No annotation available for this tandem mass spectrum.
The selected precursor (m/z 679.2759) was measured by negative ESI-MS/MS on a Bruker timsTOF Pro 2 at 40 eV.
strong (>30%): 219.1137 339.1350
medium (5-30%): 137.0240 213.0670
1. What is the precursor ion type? [2M-H]-
2. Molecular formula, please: C19H20N2O4
3. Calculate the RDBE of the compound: 11
4. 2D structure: O=C(NC1CCC(C(=O)O)CC1)c1ccccc1Oc1cccnc1
5. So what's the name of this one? 4-[2-(pyridin-3-yloxy)benzamido]cyclohexane-1-carboxylic acid
